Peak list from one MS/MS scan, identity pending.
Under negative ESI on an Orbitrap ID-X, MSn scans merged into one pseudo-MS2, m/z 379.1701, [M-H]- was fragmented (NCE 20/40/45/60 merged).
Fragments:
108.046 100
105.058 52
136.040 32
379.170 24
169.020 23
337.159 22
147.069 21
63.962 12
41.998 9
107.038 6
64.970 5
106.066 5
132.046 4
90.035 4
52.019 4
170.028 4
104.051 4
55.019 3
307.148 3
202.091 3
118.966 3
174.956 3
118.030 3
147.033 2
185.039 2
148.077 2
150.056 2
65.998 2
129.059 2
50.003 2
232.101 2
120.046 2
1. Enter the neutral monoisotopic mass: 380.1770
2. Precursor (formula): C19H27N2O4S-
3. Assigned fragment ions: 337.159 C17H25N2O3S-, 169.020 C7H7NO2S-, 147.069 C9H9NO-, 105.058 C7H7N-, 63.962 O2S-
4. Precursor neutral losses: C2H2O (ketene) to 337.159
5. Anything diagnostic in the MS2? 41.998 = cyanate
6. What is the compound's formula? C19H28N2O4S
7. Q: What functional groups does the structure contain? amide; sulfonamide; benzene ring; piperidine
8. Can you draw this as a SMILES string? CC(=O)Nc1cc(S(=O)(=O)N2CCCC(CC3CCOC3)C2)ccc1C
